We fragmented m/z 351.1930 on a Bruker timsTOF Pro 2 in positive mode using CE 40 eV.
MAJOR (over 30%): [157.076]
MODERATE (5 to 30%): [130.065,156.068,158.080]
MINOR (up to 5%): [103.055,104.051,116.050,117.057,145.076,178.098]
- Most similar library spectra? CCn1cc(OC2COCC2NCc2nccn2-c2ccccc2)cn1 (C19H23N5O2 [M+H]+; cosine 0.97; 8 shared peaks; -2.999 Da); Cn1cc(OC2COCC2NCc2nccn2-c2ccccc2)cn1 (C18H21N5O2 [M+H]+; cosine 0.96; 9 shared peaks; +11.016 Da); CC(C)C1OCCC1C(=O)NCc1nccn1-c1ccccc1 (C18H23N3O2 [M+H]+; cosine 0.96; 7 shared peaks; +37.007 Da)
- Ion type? [M+H]+
- How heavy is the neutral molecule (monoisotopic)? 350.1855
- Chemical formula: C19H22N6O
- Identify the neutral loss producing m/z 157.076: C9H14N4O
- Predicted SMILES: Cn1nccc1C1NC(=O)CCC1NCc1nccn1-c1ccccc1
- What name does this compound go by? (5R,6R)-6-(1-methyl-1H-pyrazol-5-yl)-5-{[(1-phenyl-1H-imidazol-2-yl)methyl]amino}piperidin-2-one
